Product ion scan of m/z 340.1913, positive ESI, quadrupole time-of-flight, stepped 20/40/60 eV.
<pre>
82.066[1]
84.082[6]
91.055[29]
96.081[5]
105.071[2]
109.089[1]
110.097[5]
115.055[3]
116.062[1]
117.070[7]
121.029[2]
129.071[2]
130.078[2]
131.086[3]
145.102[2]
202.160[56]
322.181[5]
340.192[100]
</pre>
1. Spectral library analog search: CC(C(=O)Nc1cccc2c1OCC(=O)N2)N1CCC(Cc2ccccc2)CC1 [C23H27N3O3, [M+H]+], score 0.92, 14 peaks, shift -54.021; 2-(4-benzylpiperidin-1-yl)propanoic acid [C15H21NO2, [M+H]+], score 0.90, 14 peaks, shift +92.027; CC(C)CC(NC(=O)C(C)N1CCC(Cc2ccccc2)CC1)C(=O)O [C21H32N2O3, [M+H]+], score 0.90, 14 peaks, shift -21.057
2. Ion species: [M+H]+
3. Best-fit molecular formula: C21H25NO3
4. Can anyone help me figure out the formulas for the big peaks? 202.160 C14H20N+, 117.070 C9H9+, 91.055 C7H7+
5. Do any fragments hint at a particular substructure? 91.055 = benzyl/tropylium, 84.082 = tetrahydropyridinium (piperidine type)
6. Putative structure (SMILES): C(c1ccccc1)C1CCN(CCOc2ccccc2C(=O)O)CC1
